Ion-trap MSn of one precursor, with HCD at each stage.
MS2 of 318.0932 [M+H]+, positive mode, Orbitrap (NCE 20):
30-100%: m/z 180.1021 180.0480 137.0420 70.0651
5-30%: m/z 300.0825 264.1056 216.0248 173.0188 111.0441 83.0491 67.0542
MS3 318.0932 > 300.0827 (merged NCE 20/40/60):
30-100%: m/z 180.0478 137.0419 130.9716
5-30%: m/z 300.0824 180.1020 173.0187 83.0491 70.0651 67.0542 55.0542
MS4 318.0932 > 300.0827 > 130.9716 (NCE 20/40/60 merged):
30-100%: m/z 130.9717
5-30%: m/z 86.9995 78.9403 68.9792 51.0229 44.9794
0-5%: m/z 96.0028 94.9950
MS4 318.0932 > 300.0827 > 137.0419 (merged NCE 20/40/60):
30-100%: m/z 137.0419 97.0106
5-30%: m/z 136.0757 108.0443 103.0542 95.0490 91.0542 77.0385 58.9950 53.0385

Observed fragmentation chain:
C14H21ClNO3S+ -(H2O)-> C14H19ClNO2S+ -(C9H15NO2)-> C5H4ClS+
C14H21ClNO3S+ -(H2O)-> C14H19ClNO2S+ -(C6H10ClNO2)-> C8H9S+
formula: C14H20ClNO3S
smiles: O=C(NCCCCc1ccc(Cl)s1)C(O)C1(O)CCC1
